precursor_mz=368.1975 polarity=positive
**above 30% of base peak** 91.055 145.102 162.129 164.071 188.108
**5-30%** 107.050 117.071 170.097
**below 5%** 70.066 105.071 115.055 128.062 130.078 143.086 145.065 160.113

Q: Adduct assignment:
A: [M+H]+
Q: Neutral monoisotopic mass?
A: 367.1896
Q: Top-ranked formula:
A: C21H25N3O3
Q: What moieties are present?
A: amide, urea, benzene ring, pyrrolidine
Q: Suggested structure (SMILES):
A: NC(=O)COc1cccc(CNC(=O)N2CCCC2Cc2ccccc2)c1
Q: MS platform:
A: Bruker timsTOF Pro 2
Q: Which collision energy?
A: 40 eV
Q: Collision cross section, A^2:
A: 181.2
